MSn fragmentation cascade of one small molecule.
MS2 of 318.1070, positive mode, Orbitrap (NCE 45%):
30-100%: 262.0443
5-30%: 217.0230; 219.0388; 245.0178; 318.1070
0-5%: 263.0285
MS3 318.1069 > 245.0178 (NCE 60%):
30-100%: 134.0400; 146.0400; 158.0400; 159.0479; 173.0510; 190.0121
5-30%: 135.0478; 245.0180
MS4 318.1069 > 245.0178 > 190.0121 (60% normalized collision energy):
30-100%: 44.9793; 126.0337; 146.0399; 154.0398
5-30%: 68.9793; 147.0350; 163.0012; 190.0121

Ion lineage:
C16H17FN3OS+ -(C4H11N)-> C12H6FN2OS+ -(C2HNO)-> C10H5FNS+
{"adduct": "[M+H]+", "formula": "C16H16FN3OS", "smiles": "CC(C)(C)NC(=O)c1csc2nc(-c3ccc(F)cc3)cn12"}
